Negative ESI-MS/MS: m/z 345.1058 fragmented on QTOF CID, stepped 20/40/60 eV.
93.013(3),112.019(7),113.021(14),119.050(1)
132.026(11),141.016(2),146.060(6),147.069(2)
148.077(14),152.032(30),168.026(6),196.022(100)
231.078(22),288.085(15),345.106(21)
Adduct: [M-H]-
Formula: C18H16F2N2O3
Fragments: 288.085 C16H12F2NO2-; 231.078 C12H11N2O3-; 196.022 C9H4F2NO2-; 152.032 C8H4F2N-; 148.077 C9H10NO-
Smiles: CN(C(=O)CNC(=O)c1ccc(F)c(F)c1)c1ccc2c(c1)CCO2
